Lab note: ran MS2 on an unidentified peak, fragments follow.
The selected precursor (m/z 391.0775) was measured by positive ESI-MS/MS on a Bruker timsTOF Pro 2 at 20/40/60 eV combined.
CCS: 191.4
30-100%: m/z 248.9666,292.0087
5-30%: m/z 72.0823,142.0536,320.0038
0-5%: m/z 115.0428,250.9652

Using [M+H]+, the arithmetic 391.0775 - 1.0073 gives 390.0702 Da for M.
The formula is C17H19BrN4O2 (+2.8 ppm, RDBE 10).
Assigned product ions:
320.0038 C13H11BrN3O2+, loss of pyrrolidine (C4H9N)
292.0087 C12H11BrN3O+, loss of C5H9NO
248.9666 C10H6BrN2O+, loss of C7H14N2O
142.0536 C9H6N2+, loss of C8H14BrN2O2
72.0823 C4H10N+, loss of C13H10BrN3O2
Substructures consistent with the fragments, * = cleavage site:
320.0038 *C(=O)C(C)NC(=O)c1ccn(-c2cccc(Br)c2)n1
292.0087 *C(C)NC(=O)c1ccn(-c2cccc(Br)c2)n1
248.9666 *C(=O)c1ccn(-c2cccc(Br)c2)n1
142.0536 *c1cccc(-n2ccc(*)n2)c1
Output: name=1-(3-bromophenyl)-N-[(2S)-1-oxo-1-(pyrrolidin-1-yl)propan-2-yl]-1H-pyrazole-3-carboxamide; formula=C17H19BrN4O2; smiles=CC(NC(=O)c1ccn(-c2cccc(Br)c2)n1)C(=O)N1CCCC1
